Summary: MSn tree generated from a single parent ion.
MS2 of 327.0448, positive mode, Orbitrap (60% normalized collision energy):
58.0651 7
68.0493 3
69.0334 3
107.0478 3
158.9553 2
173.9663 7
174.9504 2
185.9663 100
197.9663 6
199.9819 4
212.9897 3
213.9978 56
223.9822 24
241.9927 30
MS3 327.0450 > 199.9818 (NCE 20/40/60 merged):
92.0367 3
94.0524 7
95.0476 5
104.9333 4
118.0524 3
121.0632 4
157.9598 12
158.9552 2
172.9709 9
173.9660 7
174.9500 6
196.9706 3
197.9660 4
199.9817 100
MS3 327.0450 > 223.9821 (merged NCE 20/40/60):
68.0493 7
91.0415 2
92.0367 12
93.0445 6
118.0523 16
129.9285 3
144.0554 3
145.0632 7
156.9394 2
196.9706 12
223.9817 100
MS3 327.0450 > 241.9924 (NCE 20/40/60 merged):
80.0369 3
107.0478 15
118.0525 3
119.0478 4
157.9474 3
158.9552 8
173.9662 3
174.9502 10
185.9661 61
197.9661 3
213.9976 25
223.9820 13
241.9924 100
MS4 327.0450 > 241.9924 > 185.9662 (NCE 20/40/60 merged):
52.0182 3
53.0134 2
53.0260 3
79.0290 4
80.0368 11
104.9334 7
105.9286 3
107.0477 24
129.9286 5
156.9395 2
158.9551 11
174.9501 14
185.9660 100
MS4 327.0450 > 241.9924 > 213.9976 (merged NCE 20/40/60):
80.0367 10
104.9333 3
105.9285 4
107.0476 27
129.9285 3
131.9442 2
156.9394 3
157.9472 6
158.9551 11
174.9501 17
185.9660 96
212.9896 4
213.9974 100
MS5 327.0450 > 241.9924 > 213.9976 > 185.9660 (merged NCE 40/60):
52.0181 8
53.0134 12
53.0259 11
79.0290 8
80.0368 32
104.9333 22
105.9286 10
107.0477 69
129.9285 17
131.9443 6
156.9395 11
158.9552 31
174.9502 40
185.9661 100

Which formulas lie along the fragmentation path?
C12H16BrN4O2+ -(C6H9NO2)-> C6H7BrN3+
C12H16BrN4O2+ -(C4H9NO2)-> C8H7BrN3+
C12H16BrN4O2+ -(C4H7NO)-> C8H9BrN3O+ -(C3H4O)-> C5H5BrN3+
C12H16BrN4O2+ -(C4H7NO)-> C8H9BrN3O+ -(CO)-> C7H9BrN3+ -(C2H4)-> C5H5BrN3+
1. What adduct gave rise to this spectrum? [M+H]+
2. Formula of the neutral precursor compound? C12H15BrN4O2
3. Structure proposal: O=C(NC1CC1)C1CN(c2ncc(Br)cn2)CCO1
